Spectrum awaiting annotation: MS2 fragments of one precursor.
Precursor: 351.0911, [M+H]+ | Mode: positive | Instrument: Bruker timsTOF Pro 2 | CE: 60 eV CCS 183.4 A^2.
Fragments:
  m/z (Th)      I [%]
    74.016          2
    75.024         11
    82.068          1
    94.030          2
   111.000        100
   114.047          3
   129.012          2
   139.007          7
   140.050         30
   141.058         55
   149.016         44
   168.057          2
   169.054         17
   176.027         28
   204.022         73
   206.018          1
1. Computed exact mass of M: 350.0833
2. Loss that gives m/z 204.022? C6H10FNO2
3. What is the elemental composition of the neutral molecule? C17H16ClFN2O3
4. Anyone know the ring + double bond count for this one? 10
5. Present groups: amide; alcohol; benzene ring; pyridine; pyrrolidine; aryl chloride
6. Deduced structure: O=C(c1cccc(Oc2ccc(Cl)cc2)n1)N1CCC(F)(CO)C1
7. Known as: {1-[6-(4-chlorophenoxy)pyridine-2-carbonyl]-3-fluoropyrrolidin-3-yl}methanol
